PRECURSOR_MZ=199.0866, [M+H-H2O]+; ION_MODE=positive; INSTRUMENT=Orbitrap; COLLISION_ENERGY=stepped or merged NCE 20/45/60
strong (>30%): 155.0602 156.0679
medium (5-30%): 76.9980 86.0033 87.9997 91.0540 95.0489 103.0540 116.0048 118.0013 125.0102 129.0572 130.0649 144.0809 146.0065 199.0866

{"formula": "C12H12N2O2", "smiles": "c1(C(=O)O)cc(C)n(-c2ccc(C)cc2)n1"}
